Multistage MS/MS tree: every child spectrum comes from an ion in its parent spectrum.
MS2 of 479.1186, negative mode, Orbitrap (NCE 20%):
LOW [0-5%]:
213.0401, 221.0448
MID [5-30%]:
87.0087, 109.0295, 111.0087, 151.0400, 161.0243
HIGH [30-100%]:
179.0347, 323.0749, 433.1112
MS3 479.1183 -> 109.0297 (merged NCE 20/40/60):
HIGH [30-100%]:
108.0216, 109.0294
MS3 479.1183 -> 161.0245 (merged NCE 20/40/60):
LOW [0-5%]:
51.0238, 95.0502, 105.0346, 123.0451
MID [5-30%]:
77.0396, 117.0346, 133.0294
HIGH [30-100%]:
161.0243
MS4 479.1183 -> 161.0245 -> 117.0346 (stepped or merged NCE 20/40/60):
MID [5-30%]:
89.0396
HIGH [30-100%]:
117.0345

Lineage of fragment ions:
C22H23O12- -(C16H18O10)-> C6H5O2-
C22H23O12- -(C13H18O9)-> C9H5O3- -(CO2)-> C8H5O-
Adduct	[M+HCOO]-
Formula	C21H22O10
Class	Saccharolipids
Smiles	O=C1C=CC(O)(C=CC(=O)OCC2OC(Oc3ccc(O)cc3)C(O)C(O)C2O)C=C1
Name	Robustaside D
Main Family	Proteaceae
